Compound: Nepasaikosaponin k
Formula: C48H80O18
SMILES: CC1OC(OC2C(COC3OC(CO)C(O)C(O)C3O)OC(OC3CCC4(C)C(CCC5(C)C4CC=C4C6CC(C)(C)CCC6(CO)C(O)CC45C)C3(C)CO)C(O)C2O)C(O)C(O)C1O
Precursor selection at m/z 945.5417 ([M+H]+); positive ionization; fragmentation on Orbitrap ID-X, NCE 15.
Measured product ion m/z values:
147.065 / 0.083
309.118 / 0.386
421.347 / 0.312
439.357 / 1.000
457.367 / 0.183
